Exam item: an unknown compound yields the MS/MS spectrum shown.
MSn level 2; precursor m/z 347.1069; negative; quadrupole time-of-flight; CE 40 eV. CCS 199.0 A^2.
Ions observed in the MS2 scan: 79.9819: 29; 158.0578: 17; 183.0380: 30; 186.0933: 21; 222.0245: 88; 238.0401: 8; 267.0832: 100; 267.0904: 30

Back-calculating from [M-H]-, 347.1069 + 1.0073 yields a neutral mass of 348.1142 Da.
Of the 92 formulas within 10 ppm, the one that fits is C17H20N2O4S (-0.6 ppm, RDBE 9).
So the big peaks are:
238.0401 C10H10N2O3S-, loss of C7H9O
222.0245 C10H8NO3S-, loss of C7H11NO
186.0933 C12H12NO-, loss of C5H7NO3S
79.9819 H2NO2S-, loss of C17H17NO2
Substructure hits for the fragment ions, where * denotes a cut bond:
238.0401 *CN(*)C(=O)c1cc(S(N)(=O)=O)c(C)cc1C
186.0933 *c1cc(C(=O)N(*)C2CC2)c(C)cc1C
79.9819 *S(N)(=O)=O
Output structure Cc1cc(C)c(S(N)(=O)=O)cc1C(=O)N(Cc1ccco1)C1CC1, formula C17H20N2O4S.
